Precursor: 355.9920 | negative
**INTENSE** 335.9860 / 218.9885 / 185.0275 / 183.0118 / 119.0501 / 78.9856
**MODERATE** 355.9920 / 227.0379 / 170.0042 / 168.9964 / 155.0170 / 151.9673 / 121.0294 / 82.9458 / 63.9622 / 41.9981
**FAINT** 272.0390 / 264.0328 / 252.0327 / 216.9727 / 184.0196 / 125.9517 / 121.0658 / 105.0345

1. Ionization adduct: [M-H]-
2. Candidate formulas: C10H4FN5O9 (-0.1 ppm), C13H7Cl2F2N5O (-0.8 ppm), C12H14Cl2FNO4S (-3.3 ppm); 67 CHNOPSFCl formulas within 5 ppm
3. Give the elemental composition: C12H14Cl2FNO4S
4. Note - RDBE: 5
5. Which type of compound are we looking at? Benzenesulfonyl compounds
6. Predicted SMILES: CS(=O)(=O)c1ccc(C(O)C(CF)NC(=O)C(Cl)Cl)cc1
7. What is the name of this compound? Florfenicol
8. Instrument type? Orbitrap ID-X, MSn scans merged into one pseudo-MS2
9. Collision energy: merged NCE 15/20/40/60
